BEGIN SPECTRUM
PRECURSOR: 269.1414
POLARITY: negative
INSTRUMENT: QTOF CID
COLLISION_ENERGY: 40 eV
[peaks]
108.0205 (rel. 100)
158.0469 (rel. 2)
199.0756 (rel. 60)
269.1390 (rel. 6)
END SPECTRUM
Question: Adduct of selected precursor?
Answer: [M-H]-
Question: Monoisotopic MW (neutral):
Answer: 270.1481
Question: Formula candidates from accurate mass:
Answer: C15H18N4O (+2.3 ppm), C9H20F2N4O3 (-6.2 ppm), C14H22O5 (+7.2 ppm); 15 CHNOPSFCl formulas within 10 ppm
Question: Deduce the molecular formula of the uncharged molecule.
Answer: C15H18N4O
Question: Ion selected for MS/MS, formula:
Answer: C15H17N4O-
Question: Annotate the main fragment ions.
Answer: 199.0756 C11H9N3O-; 108.0205 C4H2N3O-
Question: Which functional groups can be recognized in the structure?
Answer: amide; tertiary amine; benzene ring; pyrrolidine; pyrazole
Question: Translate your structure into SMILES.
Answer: O=C(Nc1cc[nH]n1)c1cccc(CN2CCCC2)c1
Question: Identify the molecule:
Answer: N-(1H-pyrazol-3-yl)-3-[(pyrrolidin-1-yl)methyl]benzamide
